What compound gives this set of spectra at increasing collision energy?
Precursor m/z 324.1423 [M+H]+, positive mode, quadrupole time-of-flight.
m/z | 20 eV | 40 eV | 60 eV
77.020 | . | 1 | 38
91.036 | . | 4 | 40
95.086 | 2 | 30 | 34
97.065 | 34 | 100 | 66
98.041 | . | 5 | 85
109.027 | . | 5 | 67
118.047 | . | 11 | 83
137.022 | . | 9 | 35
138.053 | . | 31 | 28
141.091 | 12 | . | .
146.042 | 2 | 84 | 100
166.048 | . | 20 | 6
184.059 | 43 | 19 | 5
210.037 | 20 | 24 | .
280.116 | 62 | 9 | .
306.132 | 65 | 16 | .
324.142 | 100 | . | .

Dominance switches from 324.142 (C14H21F3NO4+) to 146.042 (C6H6F2NO+) across the collision energy range.
Give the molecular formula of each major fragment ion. 306.132 C14H19F3NO3+; 280.116 C12H17F3NO3+; 210.037 C7H7F3NO3+; 184.059 C6H9F3NO2+; 166.048 C6H7F3NO+; 146.042 C6H6F2NO+; 141.091 C8H13O2+; 138.053 C5H7F3N+
Empirical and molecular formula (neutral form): C14H20F3NO4
Propose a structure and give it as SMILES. CC1OC(C)C(C(=O)N2CCC(C(=O)O)(C(F)(F)F)C2)C1C
